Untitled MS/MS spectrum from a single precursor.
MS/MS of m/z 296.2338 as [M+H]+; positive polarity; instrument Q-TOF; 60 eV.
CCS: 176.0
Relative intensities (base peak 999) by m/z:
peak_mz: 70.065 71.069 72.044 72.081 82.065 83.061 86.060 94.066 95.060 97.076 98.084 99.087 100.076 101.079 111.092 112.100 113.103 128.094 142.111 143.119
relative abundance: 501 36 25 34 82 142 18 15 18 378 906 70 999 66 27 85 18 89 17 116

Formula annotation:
C16H29N3O2
SMILES:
CCN(C(=O)CN1CCN(CCO)CC1)C1=CCCCC1
